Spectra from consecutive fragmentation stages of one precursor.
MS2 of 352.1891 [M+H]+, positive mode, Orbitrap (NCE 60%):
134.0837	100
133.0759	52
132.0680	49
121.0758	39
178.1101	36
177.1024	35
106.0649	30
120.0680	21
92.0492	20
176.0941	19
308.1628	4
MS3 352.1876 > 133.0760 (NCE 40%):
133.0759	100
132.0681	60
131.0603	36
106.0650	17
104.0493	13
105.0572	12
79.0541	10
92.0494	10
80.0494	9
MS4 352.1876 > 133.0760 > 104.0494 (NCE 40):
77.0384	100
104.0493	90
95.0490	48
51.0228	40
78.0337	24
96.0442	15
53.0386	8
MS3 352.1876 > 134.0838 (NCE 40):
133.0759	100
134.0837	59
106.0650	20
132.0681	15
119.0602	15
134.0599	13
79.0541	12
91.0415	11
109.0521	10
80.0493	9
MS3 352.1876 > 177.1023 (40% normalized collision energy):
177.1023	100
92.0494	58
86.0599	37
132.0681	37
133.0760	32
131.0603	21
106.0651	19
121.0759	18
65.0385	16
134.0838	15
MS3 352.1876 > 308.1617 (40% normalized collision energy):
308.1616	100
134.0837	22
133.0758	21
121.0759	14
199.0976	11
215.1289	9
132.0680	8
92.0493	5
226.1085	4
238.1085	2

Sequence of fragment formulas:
C18H22N7O+ -(C10H13N5O)-> C8H9N2+ -(CH3N)-> C7H6N+
C18H22N7O+ -(C10H12N5O)-> C8H10N2+
C18H22N7O+ -(C8H9N5)-> C10H13N2O+
C18H22N7O+ -(C2H4O)-> C16H18N7+
Q: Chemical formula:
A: C18H21N7O
Q: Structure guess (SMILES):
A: Cc1cnn(-c2cc(NCc3ccnc(N4CCOCC4)c3)ncn2)c1
Q: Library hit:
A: 6-(4-methyl-1H-pyrazol-1-yl)-N-{[2-(morpholin-4-yl)pyridin-4-yl]methyl}pyrimidin-4-amine
